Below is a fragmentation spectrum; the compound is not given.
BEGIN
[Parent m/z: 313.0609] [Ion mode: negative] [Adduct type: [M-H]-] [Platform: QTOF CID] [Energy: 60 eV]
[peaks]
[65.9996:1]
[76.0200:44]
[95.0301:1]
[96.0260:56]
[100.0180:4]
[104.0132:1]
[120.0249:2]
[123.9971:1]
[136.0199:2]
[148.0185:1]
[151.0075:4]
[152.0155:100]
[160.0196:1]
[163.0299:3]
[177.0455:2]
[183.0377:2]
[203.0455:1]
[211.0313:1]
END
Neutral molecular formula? C14H10F4N2O2
Which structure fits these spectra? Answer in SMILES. O=C(Nc1ccc(F)cc1OCC(F)F)c1ccncc1F
